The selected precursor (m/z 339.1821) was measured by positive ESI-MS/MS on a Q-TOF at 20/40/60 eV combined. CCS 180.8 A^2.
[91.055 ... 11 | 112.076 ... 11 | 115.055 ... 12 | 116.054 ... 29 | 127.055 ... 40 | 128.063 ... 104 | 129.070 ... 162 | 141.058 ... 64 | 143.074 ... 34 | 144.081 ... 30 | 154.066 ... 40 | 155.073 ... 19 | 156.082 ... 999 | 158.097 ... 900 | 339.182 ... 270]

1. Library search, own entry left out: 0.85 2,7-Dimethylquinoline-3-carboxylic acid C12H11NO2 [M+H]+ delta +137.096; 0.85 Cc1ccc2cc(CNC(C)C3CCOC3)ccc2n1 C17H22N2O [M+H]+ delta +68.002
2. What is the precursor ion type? [M+H]+
3. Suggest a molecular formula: C19H22N4O2
4. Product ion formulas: 158.097 C11H12N+; 156.082 C11H10N+; 141.058 C10H7N+
5. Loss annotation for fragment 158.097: C8H11N3O2
6. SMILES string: Cc1ccc2ncc(CN3CC(C)OC(c4nnc(C)o4)C3)cc2c1
